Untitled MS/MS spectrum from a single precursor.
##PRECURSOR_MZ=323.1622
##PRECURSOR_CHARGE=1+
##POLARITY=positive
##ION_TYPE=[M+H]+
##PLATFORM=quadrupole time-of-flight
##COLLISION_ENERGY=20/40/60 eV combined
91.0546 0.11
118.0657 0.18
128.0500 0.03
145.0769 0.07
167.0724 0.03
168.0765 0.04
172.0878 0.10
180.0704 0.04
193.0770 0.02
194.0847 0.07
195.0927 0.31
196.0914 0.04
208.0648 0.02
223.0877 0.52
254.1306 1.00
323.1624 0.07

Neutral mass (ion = [M+H]+): 323.1622 - 1.0073 = 322.1549 Da.
Considering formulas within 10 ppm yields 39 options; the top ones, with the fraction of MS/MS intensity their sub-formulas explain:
C9H20ClFN10 +1.3 ppm, 71%
C14H19FN6O2 -1.3 ppm, 66%
C17H18N6O +2.2 ppm, 96%
C9H22N8O3S +4.2 ppm, 88%
The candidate C17H18N6O wins on explained fragment intensity; error +2.2 ppm, RDBE 12.
Interpreting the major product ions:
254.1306 C15H16N3O+, loss of C2H3N3
223.0877 C14H11N2O+, loss of C3H8N4
195.0927 C13H11N2+, loss of C4H8N4O
118.0657 C8H8N+, loss of C9H11N5O
91.0546 C7H7+, loss of C10H12N6O; benzyl/tropylium
Bond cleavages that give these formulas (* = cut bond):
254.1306 *Cc1ccc(CNc2ncccc2C(=O)NC)cc1
223.0877 *Cc1ccc(CNc2ncccc2C(*)=O)cc1
195.0927 *Cc1ccc(CNc2ncccc2*)cc1
118.0657 *Cc1ccc(CN*)cc1
The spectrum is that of N-methyl-2-[({4-[(1H-1,2,4-triazol-1-yl)methyl]phenyl}methyl)amino]pyridine-3-carboxamide, C17H18N6O, SMILES CNC(=O)c1cccnc1NCc1ccc(Cn2cncn2)cc1.
